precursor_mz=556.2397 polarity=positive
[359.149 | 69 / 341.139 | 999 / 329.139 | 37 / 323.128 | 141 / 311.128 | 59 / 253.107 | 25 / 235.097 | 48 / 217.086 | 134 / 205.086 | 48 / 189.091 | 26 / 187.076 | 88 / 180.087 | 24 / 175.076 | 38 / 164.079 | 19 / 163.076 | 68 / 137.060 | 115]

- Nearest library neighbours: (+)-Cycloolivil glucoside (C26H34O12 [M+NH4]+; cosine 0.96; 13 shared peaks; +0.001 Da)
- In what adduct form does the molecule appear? [M+NH4]+
- Molecular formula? C26H34O12
- Which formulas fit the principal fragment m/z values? 341.139 C20H21O5+; 323.128 C20H19O4+; 217.086 C13H13O3+; 187.076 C12H11O2+; 137.060 C8H9O2+
- State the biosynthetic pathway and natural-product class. Shikimates and Phenylpropanoids; Lignans; Furanoid lignans
- Anyone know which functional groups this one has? phenol; alcohol; methoxy; glycoside; benzene ring
- Compound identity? Olivil 4'-O-beta-D-glucopyranoside
- Candidate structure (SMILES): COc1cc(CC2(O)COC(c3ccc(OC4OC(CO)C(O)C(O)C4O)c(OC)c3)C2CO)ccc1O
- In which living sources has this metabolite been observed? Eucommia ulmoides, Cerbera manghas
- Instrument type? Orbitrap ID-X
- Which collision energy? NCE 15
